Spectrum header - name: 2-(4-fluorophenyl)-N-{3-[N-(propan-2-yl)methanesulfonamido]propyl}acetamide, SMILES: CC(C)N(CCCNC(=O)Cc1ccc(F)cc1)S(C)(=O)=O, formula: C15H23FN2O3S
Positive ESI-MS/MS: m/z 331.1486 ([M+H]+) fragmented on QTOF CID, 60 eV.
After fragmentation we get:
# intense
109.046
# moderate
108.012	83.030
# faint
136.044
CCS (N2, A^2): 173.9
